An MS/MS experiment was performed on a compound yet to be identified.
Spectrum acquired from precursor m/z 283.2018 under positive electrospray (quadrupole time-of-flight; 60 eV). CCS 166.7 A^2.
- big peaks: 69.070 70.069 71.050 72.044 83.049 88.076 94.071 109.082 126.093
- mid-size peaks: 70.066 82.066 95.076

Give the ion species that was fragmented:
[M+H]+
Give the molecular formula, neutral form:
C15H26N2O3
Enter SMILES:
CC1CN(C(=O)N(C)C2CCCC2)CC2(CCOC2)O1
